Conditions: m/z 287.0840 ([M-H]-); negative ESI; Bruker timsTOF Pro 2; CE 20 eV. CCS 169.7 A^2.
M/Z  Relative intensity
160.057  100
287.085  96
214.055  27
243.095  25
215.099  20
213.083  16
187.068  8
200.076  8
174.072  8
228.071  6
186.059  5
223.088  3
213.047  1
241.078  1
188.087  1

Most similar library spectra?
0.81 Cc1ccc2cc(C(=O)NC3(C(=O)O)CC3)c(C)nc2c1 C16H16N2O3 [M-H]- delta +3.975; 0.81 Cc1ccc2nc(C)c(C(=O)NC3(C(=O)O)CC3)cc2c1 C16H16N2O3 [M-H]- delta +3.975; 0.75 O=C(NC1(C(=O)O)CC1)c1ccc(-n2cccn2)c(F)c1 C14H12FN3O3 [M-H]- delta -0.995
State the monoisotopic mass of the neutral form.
288.0910
State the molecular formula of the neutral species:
C15H13FN2O3
What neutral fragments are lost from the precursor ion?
CO2 (carbon dioxide) to 243.095
Which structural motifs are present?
carboxylic acid, amide, benzene ring, pyridine, aryl fluoride
SMILES:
Cc1cc(C(=O)NC2(C(=O)O)CC2)c2ccc(F)cc2n1
